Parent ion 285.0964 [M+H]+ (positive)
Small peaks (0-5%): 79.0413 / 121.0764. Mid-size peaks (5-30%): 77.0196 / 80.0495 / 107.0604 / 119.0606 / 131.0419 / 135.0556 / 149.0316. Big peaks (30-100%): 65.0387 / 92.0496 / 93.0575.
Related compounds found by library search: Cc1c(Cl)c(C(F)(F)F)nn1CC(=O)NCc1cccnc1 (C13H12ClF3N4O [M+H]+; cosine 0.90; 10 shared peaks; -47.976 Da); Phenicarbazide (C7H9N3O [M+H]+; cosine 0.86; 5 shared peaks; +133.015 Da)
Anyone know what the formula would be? C12H11F3N4O
Give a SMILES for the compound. O=C(Cn1ccc(C(F)(F)F)n1)NCc1cccnc1
Instrument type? Bruker timsTOF Pro 2
Collision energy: 60 eV
CCS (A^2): 155.4
